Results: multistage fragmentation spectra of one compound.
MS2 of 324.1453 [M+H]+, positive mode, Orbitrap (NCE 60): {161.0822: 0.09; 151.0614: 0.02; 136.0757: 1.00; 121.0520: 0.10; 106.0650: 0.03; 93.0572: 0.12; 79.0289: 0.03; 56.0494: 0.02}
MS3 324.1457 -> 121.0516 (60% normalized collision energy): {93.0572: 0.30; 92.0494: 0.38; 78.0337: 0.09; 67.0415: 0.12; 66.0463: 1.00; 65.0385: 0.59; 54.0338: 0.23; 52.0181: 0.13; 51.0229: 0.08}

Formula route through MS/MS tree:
C17H18N5O2+ -(C12H13NO2)-> C5H5N4+
Formula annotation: C17H17N5O2
Predicted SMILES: COc1ccc(NC(=O)c2ccc3nnc(C4CC4)n3n2)c(C)c1
